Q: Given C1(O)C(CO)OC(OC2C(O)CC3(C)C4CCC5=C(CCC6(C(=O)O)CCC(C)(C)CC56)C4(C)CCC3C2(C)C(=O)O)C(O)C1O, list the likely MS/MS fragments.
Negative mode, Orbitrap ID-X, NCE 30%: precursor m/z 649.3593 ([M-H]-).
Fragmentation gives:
[89.024,100] C3H5O3-, [425.308,72], [59.014,66] C2H3O2-, [119.035,56] C4H7O4-, [101.024,53] C4H5O3-,
[71.014,47] C3H3O2-, [113.025,29] C5H5O3-, [179.056,29] C6H11O6-, [143.035,17] C6H7O4-, [161.046,10] C6H9O5-,
[131.035,7] C5H7O4-
